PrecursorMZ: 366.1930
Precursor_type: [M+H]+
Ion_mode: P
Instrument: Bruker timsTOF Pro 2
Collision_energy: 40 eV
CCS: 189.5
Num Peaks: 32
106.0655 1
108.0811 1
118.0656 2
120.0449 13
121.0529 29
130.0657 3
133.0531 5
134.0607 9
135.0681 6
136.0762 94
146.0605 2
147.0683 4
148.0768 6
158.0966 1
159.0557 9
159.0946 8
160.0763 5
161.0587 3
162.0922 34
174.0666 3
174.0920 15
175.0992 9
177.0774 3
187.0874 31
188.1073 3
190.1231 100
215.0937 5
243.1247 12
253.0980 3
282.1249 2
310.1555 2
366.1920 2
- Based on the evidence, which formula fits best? C20H23N5O2
- Putative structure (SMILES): COc1ccccc1N1CCC(Nc2ncccc2-c2nc(C)no2)CC1
